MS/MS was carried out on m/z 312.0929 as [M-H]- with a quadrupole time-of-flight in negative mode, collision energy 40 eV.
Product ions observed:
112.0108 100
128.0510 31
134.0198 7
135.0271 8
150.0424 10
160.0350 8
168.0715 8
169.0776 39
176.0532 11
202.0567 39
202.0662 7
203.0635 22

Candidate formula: C15H15N5OS. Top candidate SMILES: Cc1nc(NC(=O)Cn2ccnn2)sc1Cc1ccccc1.
